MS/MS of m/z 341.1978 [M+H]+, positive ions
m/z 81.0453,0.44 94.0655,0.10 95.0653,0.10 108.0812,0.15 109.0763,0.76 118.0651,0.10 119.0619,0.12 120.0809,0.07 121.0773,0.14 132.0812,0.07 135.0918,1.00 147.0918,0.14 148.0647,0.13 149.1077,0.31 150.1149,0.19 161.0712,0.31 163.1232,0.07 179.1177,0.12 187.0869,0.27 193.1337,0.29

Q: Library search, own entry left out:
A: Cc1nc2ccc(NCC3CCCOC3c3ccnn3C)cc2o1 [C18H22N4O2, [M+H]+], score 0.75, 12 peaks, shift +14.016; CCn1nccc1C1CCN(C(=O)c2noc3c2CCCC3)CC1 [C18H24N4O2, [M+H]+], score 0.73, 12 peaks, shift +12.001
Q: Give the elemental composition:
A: C19H24N4O2
Q: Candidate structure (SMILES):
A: CCn1nccc1C1OCCCC1CNc1ccc2nc(C)oc2c1
Q: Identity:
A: N-{[(2R,3S)-2-(1-ethyl-1H-pyrazol-5-yl)oxan-3-yl]methyl}-2-methyl-1,3-benzoxazol-6-amine
Q: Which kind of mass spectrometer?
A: Bruker timsTOF Pro 2
Q: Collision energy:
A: 40 eV
Q: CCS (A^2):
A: 185.4
